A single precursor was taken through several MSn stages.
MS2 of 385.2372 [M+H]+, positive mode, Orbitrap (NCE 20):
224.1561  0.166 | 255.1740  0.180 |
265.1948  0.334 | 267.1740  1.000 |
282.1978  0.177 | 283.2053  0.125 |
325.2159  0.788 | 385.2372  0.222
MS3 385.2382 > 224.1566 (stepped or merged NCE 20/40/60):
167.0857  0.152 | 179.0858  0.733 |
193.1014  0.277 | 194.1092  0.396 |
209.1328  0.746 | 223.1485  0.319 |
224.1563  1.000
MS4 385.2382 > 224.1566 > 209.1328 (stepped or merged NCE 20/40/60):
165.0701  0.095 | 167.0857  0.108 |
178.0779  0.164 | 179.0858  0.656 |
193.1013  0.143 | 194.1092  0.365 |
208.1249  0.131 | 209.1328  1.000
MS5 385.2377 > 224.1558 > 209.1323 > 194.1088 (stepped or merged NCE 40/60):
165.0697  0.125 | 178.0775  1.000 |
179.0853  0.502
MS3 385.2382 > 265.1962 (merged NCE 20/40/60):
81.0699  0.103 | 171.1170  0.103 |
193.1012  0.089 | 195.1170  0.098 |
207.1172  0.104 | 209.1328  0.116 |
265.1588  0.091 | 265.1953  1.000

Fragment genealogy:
C24H33O4+ -(C7H13O4)-> C17H20+ -(CH3)-> C16H17+ -(CH3)-> C15H14+
C24H33O4+ -(C4H8O4)-> C20H25+
MolecularFormula: C24H32O4. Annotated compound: Megestrol acetate. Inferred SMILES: CC12CCC3C(C=C(C)C4=CC(=O)CCC43C)C1CCC2(OC(C)=O)C(C)=O.
